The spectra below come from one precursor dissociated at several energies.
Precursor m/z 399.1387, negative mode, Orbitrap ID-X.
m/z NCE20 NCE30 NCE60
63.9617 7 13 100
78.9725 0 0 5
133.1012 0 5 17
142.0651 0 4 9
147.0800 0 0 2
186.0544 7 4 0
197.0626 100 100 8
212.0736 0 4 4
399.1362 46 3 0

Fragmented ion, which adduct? [M-H]-
Major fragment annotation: 133.1012 C10H13-, 63.9617 O2S-
Q: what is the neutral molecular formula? C21H24N2O4S
Candidate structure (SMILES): Cc1cc(C)c(C)c(S(=O)(=O)NC(Cc2c[nH]c3ccccc23)C(=O)O)c1C
